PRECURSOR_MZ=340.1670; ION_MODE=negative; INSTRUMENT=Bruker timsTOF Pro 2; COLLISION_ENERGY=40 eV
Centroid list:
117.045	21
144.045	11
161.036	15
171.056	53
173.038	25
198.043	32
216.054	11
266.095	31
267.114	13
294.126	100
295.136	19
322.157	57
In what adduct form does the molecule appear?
[M-H]-
Give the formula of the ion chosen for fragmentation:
C19H22N3O3-
Top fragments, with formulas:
322.157 C19H20N3O2-; 294.126 C17H16N3O2-; 266.095 C15H12N3O2-; 198.043 C11H6N2O2-; 171.056 C10H7N2O-
Which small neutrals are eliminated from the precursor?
H2O (water) to 322.157
Best-fit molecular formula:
C19H23N3O3
double_bond_equivalents:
10
Annotated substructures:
amide, lactam, benzene ring
Connectivity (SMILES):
O=C1NC(CC(=O)N(C2CCC2)C2CCC2)C(=O)Nc2ccccc21
